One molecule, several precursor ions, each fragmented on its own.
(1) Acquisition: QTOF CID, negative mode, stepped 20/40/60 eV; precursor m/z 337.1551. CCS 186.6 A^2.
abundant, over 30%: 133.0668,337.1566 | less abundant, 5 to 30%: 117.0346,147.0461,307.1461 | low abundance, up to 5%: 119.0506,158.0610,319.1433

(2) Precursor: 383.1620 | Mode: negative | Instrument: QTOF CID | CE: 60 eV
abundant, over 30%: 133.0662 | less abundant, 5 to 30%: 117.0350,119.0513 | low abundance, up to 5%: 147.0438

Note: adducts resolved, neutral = 338.1624 from 337.1551 as [M-H]-; 338.1638 from 383.1620 as [M+HCOO]-.
Suggest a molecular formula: C20H22N2O3. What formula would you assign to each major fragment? from the [M-H]- precursor, 307.1461 C19H19N2O2-; 158.0610 C10H8NO-; 147.0461 C9H7O2-; 133.0668 C9H9O-; 117.0346 C8H5O-. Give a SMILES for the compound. CCNC(=O)c1cccc(CNC(=O)C2COc3ccccc3C2)c1. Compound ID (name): N-{[3-(ethylcarbamoyl)phenyl]methyl}-3,4-dihydro-2H-1-benzopyran-3-carboxamide.
